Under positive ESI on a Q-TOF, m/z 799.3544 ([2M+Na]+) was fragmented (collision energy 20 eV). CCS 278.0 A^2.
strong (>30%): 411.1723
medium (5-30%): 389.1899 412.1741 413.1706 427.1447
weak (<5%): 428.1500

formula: C21H28N2O3S
rdbe: 9
